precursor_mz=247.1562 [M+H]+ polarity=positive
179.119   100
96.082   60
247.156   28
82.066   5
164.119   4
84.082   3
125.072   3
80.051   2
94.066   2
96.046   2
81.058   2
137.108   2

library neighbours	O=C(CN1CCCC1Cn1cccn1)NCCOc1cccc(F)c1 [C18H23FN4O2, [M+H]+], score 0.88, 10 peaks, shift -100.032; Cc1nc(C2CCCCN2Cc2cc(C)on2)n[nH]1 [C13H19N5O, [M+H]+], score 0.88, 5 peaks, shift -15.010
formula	C13H18N4O
fragments	179.119 C10H15N2O+, 96.082 C6H10N+, 82.066 C5H8N+
groups	tertiary amine; pyrrolidine; pyrazole
smiles	Cc1cc(CN2CCCC2Cn2cccn2)no1
instrument	Bruker timsTOF Pro 2
collision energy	20/40/60 eV combined
ccs	153.6
